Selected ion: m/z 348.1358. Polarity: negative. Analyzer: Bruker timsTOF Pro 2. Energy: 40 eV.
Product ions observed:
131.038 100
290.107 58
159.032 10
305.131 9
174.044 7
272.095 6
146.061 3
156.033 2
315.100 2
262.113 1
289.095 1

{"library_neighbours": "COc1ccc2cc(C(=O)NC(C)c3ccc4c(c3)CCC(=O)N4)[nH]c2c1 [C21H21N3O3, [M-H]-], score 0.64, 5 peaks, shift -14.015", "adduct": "[M-H]-", "neutral_mass": "349.1426", "candidate_formulas": "C20H19N3O3 (+1.2 ppm), C17H26ClF2NS (-3.4 ppm), C11H26Cl2FN5O2 (-4.8 ppm), C10H17F6N7 (-5.4 ppm); 64 CHNOPSFCl formulas within 10 ppm", "formula": "C20H19N3O3", "fragments": "305.131 C19H17N2O2-, 290.107 C18H14N2O2-, 174.044 C9H6N2O2-, 159.032 C9H5NO2-, 131.038 C8H5NO-", "neutral_losses": "CHNO (isocyanic acid) to 305.131", "smiles": "NC(=O)C1c2ccccc2CCN1C(=O)c1cc2ccc(OC)cc2[nH]1"}
